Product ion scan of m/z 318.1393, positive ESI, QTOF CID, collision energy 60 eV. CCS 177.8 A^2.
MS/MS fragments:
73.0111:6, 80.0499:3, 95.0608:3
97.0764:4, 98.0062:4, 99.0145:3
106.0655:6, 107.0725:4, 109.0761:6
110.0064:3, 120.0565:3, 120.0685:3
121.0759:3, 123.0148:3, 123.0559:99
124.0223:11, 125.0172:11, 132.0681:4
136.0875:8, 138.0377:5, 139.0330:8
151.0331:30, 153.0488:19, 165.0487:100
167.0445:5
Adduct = [M+H]+
Formula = C15H19N5OS
Smiles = Cc1cc(C(=O)N(C)Cc2c(C)nc3sc(C)cn23)n(C)n1
Name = N-({2,6-dimethylimidazo[2,1-b][1,3]thiazol-5-yl}methyl)-N,1,3-trimethyl-1H-pyrazole-5-carboxamide
